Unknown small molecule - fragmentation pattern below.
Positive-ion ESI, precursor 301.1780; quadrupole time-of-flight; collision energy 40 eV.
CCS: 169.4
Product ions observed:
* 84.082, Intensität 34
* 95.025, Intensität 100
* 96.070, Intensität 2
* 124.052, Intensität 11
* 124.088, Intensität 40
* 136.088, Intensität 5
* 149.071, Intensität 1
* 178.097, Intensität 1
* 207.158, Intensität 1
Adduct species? [M+H]+. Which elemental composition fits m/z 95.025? C4H3N2O+. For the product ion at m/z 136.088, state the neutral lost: C8H11N3O. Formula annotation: C15H20N6O. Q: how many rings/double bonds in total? 9. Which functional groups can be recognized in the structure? amide; aniline nitrogen; piperidine; pyrazole. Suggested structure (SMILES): Cc1ccc(N(C)C2CCN(C(=O)c3cc[nH]n3)CC2)nn1.
